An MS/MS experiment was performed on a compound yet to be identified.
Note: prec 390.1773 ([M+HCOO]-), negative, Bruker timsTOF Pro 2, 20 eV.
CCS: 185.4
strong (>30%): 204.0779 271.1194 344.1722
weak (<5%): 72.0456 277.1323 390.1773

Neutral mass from [M+HCOO]-: 390.1773 - 44.9982 = 345.1791 Da.
36 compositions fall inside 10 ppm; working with C17H23N5O3 (-2.9 ppm; RDBE 9).
Main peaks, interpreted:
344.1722 C17H22N5O3-, loss of formic acid from the adduct (CH2O2)
271.1194 C14H15N4O2-, loss of C4H9NO3
204.0779 C10H10N3O2-, loss of C8H14N2O3
Q: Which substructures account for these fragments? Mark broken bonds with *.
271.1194 *C1(O)CCCN(C(=O)c2cnn(C)c2-n2cccc2)C1
204.0779 *c1c(C(=O)N2CCCC(*)(O)C2)cnn1C
Correct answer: c1cccn1-c1c(C(=O)N2CCCC(O)(CC(=O)NC)C2)cnn1C with formula C17H23N5O3
